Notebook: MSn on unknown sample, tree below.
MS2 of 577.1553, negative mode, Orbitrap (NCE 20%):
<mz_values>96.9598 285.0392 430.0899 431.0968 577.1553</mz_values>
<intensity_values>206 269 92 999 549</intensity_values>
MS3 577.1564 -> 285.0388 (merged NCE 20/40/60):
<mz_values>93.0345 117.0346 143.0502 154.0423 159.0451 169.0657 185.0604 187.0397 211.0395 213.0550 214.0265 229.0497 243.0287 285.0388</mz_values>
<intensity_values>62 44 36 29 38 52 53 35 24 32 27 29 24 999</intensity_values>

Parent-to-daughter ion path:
C27H29O14- -(C12H20O8)-> C15H9O6-
ADDUCT	[M-H]-
FORMULA	C27H30O14
CLASS	Flavonoid glycosides
NP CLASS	Shikimates and Phenylpropanoids / Flavonoids
SMILES	CC1OC(Oc2cc(O)c3c(=O)c(OC4OC(C)C(O)C(O)C4O)c(-c4ccc(O)cc4)oc3c2)C(O)C(O)C1O
NAME	Kaempferitrin
